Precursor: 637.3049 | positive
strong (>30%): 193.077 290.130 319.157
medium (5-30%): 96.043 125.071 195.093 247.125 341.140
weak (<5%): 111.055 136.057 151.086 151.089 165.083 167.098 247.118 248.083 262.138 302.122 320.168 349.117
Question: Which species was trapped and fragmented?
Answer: [2M+H]+
Question: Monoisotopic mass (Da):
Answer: 318.1492
Question: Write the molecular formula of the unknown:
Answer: C16H19FN4O2
Question: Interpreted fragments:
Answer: 319.157 C16H20FN4O2+; 290.130 C15H17FN3O2+; 193.077 C10H10FN2O+; 167.098 C9H12FN2+; 125.071 C6H9N2O+; 111.055 C5H7N2O+; 96.043 C5H6NO+
Question: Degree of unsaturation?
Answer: 9
Question: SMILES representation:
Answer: O=C(NC1C2CNCC21)N1CCN(c2cccc(F)c2)C(=O)C1
Question: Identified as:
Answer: N-[(1R,5S,6R)-3-azabicyclo[3.1.0]hexan-6-yl]-4-(3-fluorophenyl)-3-oxopiperazine-1-carboxamide
Question: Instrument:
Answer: Bruker timsTOF Pro 2
Question: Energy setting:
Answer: stepped 20/40/60 eV
Question: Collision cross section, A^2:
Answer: 246.8
